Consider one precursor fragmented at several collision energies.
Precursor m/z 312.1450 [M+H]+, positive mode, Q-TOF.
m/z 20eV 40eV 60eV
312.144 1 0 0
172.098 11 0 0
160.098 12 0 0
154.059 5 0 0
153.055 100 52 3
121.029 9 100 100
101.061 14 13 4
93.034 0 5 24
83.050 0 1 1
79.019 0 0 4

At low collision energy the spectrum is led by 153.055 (C8H9O3+); at high energy, 121.029 (C7H5O2+) takes over.
Which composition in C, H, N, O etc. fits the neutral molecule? C15H21NO6. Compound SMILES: COC(=O)c1cc(CN(C)C(=O)C2(CO)CCCO2)oc1C.
